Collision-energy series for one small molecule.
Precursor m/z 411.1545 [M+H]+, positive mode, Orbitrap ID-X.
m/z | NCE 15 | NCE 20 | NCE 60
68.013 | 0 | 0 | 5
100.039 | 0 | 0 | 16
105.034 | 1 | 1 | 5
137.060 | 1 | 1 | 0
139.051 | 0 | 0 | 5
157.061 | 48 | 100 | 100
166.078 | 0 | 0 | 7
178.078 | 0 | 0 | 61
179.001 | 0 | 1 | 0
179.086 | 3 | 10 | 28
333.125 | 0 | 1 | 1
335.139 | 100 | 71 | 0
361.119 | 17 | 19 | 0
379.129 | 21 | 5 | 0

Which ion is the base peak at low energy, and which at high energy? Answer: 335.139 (C20H19N2O3+) and 157.061 (C6H9N2O3+), respectively.
Predicted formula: C22H22N2O6. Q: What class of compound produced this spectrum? Benzene and substituted derivatives / Diphenylmethanes. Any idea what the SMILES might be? COc1cc(OC)nc(OC(C(=O)O)C(OC)(c2ccccc2)c2ccccc2)n1. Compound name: Darusentan.
